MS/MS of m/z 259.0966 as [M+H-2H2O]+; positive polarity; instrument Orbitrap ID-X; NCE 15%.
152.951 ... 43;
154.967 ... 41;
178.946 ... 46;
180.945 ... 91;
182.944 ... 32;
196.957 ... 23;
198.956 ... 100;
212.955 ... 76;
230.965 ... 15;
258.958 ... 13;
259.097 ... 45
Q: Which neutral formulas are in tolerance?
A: C15H18O6 (+0.4 ppm), C9H11FN10O (+1.1 ppm), C16H14N4O2 (-4.2 ppm); 17 CHNOPSFCl formulas within 5 ppm
Q: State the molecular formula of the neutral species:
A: C15H18O6
